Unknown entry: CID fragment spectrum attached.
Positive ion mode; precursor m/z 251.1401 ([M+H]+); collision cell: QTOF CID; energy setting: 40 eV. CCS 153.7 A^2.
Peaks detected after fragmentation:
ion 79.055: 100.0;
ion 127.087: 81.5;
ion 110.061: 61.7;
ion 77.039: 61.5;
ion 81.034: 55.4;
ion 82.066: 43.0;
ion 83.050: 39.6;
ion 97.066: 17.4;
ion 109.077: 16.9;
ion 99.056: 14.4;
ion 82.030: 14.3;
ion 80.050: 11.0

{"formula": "C13H18N2O3", "smiles": "C1CC(c2noc(C3CC4CCC3O4)n2)CCO1", "name": "rac-5-[(1R,2S,4S)-7-oxabicyclo[2.2.1]heptan-2-yl]-3-(oxan-4-yl)-1,2,4-oxadiazole"}
